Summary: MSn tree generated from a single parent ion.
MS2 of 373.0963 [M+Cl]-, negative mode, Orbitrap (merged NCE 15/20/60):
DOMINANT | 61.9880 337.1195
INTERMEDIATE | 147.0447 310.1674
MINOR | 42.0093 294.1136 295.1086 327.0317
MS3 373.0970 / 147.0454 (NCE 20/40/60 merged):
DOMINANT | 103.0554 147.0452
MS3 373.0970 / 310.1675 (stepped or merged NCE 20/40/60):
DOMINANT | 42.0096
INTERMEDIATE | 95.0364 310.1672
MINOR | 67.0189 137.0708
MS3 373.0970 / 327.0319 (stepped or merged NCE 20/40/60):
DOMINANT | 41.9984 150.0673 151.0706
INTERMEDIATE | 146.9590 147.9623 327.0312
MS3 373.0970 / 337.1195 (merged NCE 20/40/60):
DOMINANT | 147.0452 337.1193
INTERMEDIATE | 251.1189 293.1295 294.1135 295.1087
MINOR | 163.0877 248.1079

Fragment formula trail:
C19H18ClN2O4-, minus C10H11ClN2O2 gives C9H7O2-
C19H18ClN2O4-, minus C2H8N gives C17H10ClNO4-
C19H18ClN2O4-, minus ClH gives C19H17N2O4-
Question: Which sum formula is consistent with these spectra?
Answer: C19H18N2O4
Question: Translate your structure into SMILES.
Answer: CCC(=O)Nc1ccc(NC(=O)CC2OC(=O)c3ccccc32)cc1
